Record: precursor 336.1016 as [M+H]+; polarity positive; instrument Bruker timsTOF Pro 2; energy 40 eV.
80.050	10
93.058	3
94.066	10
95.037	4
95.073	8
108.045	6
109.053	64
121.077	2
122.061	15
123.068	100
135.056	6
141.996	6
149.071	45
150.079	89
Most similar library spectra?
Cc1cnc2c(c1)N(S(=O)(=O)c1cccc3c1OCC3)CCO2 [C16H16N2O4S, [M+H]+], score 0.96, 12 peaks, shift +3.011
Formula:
C15H17N3O4S
Which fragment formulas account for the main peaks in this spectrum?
150.079 C8H10N2O+; 123.068 C7H9NO+; 109.053 C6H7NO+
Double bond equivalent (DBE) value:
9
Putative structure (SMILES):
CCOc1ccncc1S(=O)(=O)N1CCOc2ncc(C)cc21
